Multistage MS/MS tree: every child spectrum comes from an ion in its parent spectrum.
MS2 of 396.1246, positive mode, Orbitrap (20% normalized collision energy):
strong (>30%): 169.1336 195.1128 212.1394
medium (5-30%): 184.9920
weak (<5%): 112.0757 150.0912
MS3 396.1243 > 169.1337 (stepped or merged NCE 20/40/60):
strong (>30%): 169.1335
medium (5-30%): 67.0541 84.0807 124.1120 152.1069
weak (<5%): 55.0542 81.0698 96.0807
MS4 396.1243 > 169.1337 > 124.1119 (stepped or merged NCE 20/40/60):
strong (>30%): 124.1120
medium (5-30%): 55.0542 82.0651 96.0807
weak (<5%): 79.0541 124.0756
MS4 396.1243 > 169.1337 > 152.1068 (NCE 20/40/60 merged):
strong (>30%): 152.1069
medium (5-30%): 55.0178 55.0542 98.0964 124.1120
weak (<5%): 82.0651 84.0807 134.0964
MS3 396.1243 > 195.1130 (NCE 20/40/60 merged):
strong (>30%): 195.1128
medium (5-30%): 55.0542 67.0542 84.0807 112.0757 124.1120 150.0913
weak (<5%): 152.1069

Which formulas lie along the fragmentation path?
C19H24Cl2N3O2+ -(C10H7Cl2NO)-> C9H17N2O+ -(CH3NO)-> C8H14N+
C19H24Cl2N3O2+ -(C10H7Cl2NO)-> C9H17N2O+ -(H3N)-> C9H14NO+
C19H24Cl2N3O2+ -(C9H9Cl2N)-> C10H15N2O2+
Q: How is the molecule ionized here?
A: [M+H]+
Q: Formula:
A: C19H23Cl2N3O2
Q: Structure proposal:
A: c1cc2c(c(Cl)c1Cl)CCC2NC(=O)N1CCCCC1C1CNC(=O)C1
